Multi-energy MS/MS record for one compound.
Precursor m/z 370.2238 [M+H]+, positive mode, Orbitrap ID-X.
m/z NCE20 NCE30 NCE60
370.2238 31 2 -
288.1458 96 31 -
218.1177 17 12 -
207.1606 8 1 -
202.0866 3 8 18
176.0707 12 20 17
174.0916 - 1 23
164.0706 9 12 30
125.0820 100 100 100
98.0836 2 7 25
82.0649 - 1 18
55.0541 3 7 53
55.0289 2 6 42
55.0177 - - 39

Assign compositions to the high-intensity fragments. 288.1458 C14H18N5O2+, 218.1177 C13H16NO2+, 202.0866 C12H12NO2+, 176.0707 C10H10NO2+, 174.0916 C11H12NO+, 164.0706 C9H10NO2+, 125.0820 C5H9N4+, 55.0541 C4H7+. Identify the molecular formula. C20H27N5O2. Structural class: Quinolines and derivatives / Quinolones and derivatives. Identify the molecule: cilostazol. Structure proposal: O=C1CCc2cc(OCCCCc3nnnn3C3CCCCC3)ccc2N1.
